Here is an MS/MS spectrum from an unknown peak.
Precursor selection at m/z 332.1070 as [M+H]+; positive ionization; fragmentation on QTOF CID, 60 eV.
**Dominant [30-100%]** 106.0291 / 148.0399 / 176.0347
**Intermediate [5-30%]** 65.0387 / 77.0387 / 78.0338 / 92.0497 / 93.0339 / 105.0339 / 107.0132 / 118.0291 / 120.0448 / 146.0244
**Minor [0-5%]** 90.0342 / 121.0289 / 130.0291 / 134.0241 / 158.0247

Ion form [M+H]+; neutral M computed as 332.1070 - 1.0073 = 331.0997.
Elemental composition C16H17N3O3S (+2.0 ppm, RDBE 10), picked from 67 formulas within 10 ppm.
Fragment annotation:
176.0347 C9H6NO3+, loss of C7H12N2S
148.0399 C8H6NO2+, loss of C8H12N2OS
120.0448 C7H6NO+, loss of C9H12N2O2S
106.0291 C6H4NO+, loss of C10H14N2O2S
105.0339 C7H5O+, loss of C9H13N3O2S; benzoyl
What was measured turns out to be CC(C)(C)c1csc(NC(=O)c2cccc3c2OCC(=O)N3)n1, i.e. C16H17N3O3S.
